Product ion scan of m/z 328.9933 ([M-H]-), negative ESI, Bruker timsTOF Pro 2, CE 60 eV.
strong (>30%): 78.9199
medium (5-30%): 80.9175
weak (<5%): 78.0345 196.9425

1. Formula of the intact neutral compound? C15H11BrN2O2
2. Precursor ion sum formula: C15H10BrN2O2-
3. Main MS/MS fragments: 78.9199 Br-
4. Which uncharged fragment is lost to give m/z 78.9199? C15H10N2O2
5. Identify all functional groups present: amide; benzene ring; pyridine; furan; aryl bromide
6. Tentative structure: O=C(NCc1ccncc1)c1cc2cc(Br)ccc2o1
7. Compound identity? 5-bromo-N-[(pyridin-4-yl)methyl]-1-benzofuran-2-carboxamide
